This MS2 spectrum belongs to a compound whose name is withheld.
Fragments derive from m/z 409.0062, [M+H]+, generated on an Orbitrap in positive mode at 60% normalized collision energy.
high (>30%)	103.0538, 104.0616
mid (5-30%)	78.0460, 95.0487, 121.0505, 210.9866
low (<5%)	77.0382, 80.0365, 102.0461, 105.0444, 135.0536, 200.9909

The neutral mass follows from [M+H]+ as 409.0062 - 1.0073 = 407.9989 Da.
The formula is C14H13BrN6O2S (-3.6 ppm, RDBE 11).
Which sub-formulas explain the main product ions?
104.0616 C8H8+, loss of C6H6BrN6O2S
103.0538 C8H7+, loss of C6H7BrN6O2S
Which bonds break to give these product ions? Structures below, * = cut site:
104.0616 *c1ccc(*)c(CC)c1
103.0538 *c1ccc(*)c(CC)c1
Output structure c1(CC)cc(S(=O)(=O)Nc2ncnn2-c2ncccn2)ccc1Br, formula C14H13BrN6O2S.
